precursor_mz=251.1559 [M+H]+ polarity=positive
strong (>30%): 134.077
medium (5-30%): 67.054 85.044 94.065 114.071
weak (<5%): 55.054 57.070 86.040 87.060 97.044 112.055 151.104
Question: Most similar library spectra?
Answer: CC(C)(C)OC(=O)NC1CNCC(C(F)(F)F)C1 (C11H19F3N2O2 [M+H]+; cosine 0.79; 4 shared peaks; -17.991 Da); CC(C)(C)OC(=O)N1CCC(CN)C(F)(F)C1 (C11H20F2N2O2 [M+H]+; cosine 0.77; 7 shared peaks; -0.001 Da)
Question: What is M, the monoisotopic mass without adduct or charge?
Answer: 250.1493
Question: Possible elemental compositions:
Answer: C16H23Cl (-0.8 ppm), C14H19FN2O (+1.9 ppm), C11H20F2N2O2 (-2.6 ppm), C12H24FO2P (-4.7 ppm)
Question: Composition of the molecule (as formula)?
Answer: C11H20F2N2O2
Question: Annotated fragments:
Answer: 134.077 C6H10F2N+; 114.071 C6H9FN+; 94.065 C6H8N+; 85.044 C5H6F+; 67.054 C5H7+
Question: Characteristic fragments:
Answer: 57.070 = butyl cation
Question: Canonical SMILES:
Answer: CC(C)(C)OC(=O)NCC1CCC(F)(F)CN1
Question: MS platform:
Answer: Orbitrap ID-X
Question: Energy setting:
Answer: 60% (normalized)
